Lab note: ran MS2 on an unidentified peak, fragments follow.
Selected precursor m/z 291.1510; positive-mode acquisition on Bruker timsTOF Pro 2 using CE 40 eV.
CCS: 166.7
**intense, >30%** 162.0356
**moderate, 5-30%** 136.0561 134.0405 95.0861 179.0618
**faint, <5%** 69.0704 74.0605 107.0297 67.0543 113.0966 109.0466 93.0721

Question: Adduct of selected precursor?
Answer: [M+H]+
Question: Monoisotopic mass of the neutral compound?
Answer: 290.1431
Question: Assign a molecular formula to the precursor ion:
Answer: C16H20FN2O2+
Question: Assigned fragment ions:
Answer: 179.0618 C9H8FN2O+, 162.0356 C9H5FNO+, 136.0561 C8H7FN+, 134.0405 C8H5FN+, 95.0861 C7H11+, 69.0704 C5H9+
Question: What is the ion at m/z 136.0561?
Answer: C8H7FN+
Question: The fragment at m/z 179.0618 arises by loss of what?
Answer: C7H12O
Question: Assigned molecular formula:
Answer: C16H19FN2O2
Question: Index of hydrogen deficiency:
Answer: 8
Question: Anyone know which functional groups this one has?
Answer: amide; benzene ring; indole; aryl fluoride
Question: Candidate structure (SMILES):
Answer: CC1(C)CC(NC(=O)c2c[nH]c3cc(F)ccc23)CCO1
